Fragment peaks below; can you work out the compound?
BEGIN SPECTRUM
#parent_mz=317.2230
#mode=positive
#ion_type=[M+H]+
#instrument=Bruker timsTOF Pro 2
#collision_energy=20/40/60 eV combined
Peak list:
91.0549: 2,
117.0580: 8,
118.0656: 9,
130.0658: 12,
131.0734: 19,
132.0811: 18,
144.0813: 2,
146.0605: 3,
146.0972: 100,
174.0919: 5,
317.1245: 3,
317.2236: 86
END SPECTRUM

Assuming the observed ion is [M+H]+, M is 317.2230 - 1.0073 = 316.2157 Da.
12 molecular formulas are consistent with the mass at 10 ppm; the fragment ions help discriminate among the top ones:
C19H28N2O2 +2.0 ppm, 100%
C14H29ClN6 +4.7 ppm, 5%
C12H25FN8O +6.9 ppm, 17%
C14H26F2N6 -9.4 ppm, 17%
Preferred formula C19H28N2O2 -- +2.0 ppm, RDBE 7, strongest fragment support.
Explaining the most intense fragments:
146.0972 C10H12N+, loss of C9H17NO2
132.0811 C9H10N+, loss of C10H19NO2
131.0734 C9H9N+, loss of C10H20NO2
130.0658 C9H8N+, loss of C10H21NO2
118.0656 C8H8N+, loss of C11H21NO2
Final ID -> OC1CCN(C(=O)C2CCN(C)c3ccccc32)CC(C)(C)C1 | C19H28N2O2
